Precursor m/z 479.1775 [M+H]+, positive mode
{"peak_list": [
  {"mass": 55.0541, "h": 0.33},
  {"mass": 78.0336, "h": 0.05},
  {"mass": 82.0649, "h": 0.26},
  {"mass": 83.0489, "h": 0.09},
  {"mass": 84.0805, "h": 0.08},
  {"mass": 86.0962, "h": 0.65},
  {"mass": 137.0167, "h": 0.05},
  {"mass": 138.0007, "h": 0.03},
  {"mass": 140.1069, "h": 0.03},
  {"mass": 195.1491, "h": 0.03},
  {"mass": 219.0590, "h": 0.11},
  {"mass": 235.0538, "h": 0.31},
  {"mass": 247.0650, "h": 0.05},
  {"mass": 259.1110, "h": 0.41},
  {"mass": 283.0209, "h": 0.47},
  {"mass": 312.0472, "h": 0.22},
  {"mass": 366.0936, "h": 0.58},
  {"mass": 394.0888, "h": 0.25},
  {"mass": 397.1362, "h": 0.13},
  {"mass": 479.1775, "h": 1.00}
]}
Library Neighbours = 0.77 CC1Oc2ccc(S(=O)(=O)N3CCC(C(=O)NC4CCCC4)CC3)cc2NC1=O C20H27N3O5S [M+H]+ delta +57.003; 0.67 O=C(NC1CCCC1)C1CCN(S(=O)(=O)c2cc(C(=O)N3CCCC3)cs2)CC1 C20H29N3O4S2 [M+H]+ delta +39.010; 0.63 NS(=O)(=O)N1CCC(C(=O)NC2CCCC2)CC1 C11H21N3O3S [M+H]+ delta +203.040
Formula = C22H30N4O4S2
Smiles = Cc1sc(-c2noc(C3CCC3)n2)cc1S(=O)(=O)N1CCC(C(=O)N2CCCCC2)CC1
Name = 1-{[5-(5-CYCLOBUTYL-1,2,4-OXADIAZOL-3-YL)-2-METHYLTHIOPHEN-3-YL]SULFONYL}-4-(PIPERIDINE-1-CARBONYL)PIPERIDINE
Instrument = Orbitrap ID-X
Collision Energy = NCE 20/30/60 merged
